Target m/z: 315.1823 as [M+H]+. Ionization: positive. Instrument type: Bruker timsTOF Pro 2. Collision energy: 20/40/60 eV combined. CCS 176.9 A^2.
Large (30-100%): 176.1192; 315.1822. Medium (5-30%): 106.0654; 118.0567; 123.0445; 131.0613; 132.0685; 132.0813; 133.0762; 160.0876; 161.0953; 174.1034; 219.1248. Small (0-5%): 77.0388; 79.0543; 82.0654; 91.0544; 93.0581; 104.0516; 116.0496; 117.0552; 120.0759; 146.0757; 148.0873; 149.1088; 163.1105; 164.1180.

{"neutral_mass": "314.1743", "precursor_ion": "C17H23N4O2+", "formula": "C17H22N4O2", "rdbe": "9", "smiles": "Cc1cc(C)c(C(=O)N2CCCC2c2ccc(N(C)C)nn2)o1", "name": "6-[1-(3,5-dimethylfuran-2-carbonyl)pyrrolidin-2-yl]-N,N-dimethylpyridazin-3-amine"}
